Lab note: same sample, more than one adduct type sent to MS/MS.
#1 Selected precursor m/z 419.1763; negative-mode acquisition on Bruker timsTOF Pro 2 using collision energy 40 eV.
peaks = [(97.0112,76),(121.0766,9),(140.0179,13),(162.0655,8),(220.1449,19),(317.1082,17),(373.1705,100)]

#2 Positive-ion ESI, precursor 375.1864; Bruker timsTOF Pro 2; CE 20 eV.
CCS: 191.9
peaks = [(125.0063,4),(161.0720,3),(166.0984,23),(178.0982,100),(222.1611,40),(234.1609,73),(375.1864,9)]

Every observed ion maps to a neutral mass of 374.1781 from 419.1763 as [M+HCOO]-; 374.1791 from 375.1864 as [M+H]+.
Question: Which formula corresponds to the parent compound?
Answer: C19H26N4O2S
Question: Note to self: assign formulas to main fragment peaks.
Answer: from the [M+HCOO]- precursor, 373.1705 C19H25N4O2S-, 317.1082 C15H17N4O2S-, 220.1449 C12H18N3O-, 140.0179 C6H6NOS-, 97.0112 C5H5S-
Question: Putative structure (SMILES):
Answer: Cc1cc(C(=O)NCC2CC(=O)N(C(C)(C)C)C2c2cnn(C)c2)cs1
